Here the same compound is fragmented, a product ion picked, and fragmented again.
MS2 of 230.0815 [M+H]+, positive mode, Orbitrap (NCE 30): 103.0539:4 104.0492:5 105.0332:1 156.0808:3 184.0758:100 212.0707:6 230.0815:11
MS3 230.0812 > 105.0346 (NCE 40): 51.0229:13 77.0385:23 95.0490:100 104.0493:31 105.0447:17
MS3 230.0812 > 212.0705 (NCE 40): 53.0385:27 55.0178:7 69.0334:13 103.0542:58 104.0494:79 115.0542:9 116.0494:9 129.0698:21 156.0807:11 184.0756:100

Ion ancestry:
C13H12NO3+ -(H2O)-> C13H10NO2+
{"formula": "C13H11NO3", "smiles": "O=C(O)c1nc(-c2ccccc2)oc1C1CC1", "name": "5-CYCLOPROPYL-2-PHENYL-1,3-OXAZOLE-4-CARBOXYLIC ACID"}
